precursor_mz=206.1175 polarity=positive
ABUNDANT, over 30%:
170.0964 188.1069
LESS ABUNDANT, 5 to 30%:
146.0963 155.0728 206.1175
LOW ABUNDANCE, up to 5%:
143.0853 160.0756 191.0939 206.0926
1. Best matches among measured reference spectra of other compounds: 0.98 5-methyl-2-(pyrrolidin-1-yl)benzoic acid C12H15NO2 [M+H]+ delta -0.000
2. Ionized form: [M+H]+
3. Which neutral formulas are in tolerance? C12H15NO2 (-0.3 ppm), C5H15N7S (-3.6 ppm), C7H16ClN5 (+3.9 ppm)
4. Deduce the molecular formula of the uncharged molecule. C12H15NO2
5. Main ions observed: 188.1069 C12H14NO+, 170.0964 C12H12N+, 160.0756 C10H10NO+, 155.0728 C11H9N+, 146.0963 C10H12N+
6. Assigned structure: CN1CCCc2cc(CC(=O)O)ccc21
7. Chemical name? 2-(1-methyl-1,2,3,4-tetrahydroquinolin-6-yl)acetic acid
8. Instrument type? Orbitrap ID-X
9. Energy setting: NCE 30%
